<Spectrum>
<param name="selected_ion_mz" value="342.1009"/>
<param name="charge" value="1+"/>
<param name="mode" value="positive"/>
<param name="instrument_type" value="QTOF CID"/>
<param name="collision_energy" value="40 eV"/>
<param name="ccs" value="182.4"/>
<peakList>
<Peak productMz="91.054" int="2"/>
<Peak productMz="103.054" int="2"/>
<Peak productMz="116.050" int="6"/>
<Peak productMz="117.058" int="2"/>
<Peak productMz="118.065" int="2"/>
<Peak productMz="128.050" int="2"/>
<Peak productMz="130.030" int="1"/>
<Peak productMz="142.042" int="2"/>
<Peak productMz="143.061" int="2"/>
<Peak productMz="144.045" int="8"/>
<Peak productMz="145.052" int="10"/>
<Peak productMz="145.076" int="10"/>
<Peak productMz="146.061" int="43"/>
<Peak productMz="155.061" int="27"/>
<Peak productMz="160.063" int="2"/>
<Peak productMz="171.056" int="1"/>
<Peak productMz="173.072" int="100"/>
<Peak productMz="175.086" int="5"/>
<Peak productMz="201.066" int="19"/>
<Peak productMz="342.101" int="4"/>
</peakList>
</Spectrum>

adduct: [M+H]+
formula: C18H16ClN3O2
name: N-(3-chloro-4-methylphenyl)-2-(3-methyl-4-oxo-3,4-dihydrophthalazin-1-yl)acetamide
smiles: Cc1ccc(NC(=O)Cc2nn(C)c(=O)c3ccccc23)cc1Cl
